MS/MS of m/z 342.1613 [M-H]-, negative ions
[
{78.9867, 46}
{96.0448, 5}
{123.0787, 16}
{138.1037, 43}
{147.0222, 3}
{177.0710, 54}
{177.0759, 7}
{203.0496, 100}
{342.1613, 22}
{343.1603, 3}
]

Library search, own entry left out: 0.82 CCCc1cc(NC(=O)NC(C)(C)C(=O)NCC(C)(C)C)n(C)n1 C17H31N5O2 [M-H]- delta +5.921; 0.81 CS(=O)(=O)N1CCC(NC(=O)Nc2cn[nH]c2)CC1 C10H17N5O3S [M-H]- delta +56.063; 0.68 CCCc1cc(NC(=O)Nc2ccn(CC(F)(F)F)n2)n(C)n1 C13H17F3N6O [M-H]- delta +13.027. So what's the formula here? C14H25N5O3S. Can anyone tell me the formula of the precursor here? C14H24N5O3S-. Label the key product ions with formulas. 203.0496 C7H11N2O3S-; 147.0222 C4H7N2O2S-; 138.1037 C7H12N3-; 96.0448 C5H6NO-; 78.9867 CH3O2S-. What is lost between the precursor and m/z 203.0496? C7H13N3. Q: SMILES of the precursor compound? CC(C)c1nn(C)cc1NC(=O)NC1CCN(S(C)(=O)=O)CC1. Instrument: Bruker timsTOF Pro 2. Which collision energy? stepped 20/40/60 eV. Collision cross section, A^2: 190.2.
